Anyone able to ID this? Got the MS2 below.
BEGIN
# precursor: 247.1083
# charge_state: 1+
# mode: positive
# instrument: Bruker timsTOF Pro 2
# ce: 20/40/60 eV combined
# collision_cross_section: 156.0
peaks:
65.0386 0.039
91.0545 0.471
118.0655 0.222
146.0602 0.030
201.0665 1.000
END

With [M+H]+ as the ion type, we get M = 247.1083 - 1.0073 = 246.1010.
Mass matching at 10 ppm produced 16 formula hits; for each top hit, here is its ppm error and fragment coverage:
C13H14N2O3 +2.4 ppm, 100%
C8H15ClN6O +5.8 ppm, 87%
C7H15N6O2P +6.6 ppm, 100%
Rather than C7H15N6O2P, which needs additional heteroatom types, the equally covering C13H14N2O3 is selected (+2.4 ppm, RDBE 8).
The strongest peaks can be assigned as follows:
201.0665 C11H9N2O2+, loss of ethanol (C2H6O)
91.0545 C7H7+, loss of C6H8N2O3
Structure: CCOC(=O)c1nn(-c2ccc(C)cc2)cc1O (C13H14N2O3).
